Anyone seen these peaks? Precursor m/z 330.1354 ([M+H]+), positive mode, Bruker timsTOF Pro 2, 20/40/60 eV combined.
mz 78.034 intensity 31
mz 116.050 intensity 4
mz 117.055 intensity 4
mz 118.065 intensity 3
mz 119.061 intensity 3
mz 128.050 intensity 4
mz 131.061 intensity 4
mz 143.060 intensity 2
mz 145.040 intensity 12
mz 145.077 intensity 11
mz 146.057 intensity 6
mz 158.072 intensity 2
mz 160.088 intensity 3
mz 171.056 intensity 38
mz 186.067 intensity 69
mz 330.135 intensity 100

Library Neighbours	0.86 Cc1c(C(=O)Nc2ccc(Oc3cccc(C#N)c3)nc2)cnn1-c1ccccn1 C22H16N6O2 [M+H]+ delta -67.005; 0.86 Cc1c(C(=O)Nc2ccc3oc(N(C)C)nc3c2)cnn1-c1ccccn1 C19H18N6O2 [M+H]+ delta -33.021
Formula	C19H15N5O
Smiles	Cc1c(C(=O)Nc2cnc3ccccc3c2)cnn1-c1ccccn1
Name	5-methyl-1-(pyridin-2-yl)-N-(quinolin-3-yl)-1H-pyrazole-4-carboxamide
